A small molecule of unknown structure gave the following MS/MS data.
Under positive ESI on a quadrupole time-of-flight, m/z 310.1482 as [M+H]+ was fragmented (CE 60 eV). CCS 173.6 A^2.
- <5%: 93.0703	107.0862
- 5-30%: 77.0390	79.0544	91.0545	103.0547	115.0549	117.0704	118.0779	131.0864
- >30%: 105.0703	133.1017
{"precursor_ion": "C16H24NO3S+", "fragments": "133.1017 C10H13+; 131.0864 C10H11+; 118.0779 C9H10+; 117.0704 C9H9+; 115.0549 C9H7+; 105.0703 C8H9+; 91.0545 C7H7+; 77.0390 C6H5+", "formula": "C16H23NO3S", "groups": "amide, benzene ring", "smiles": "Cc1cc(C)c(CC(=O)NC2CCS(=O)(=O)C2C)c(C)c1", "name": "N-[(2S,3S)-2-methyl-1,1-dioxo-1lambda6-thiolan-3-yl]-2-(2,4,6-trimethylphenyl)acetamide"}
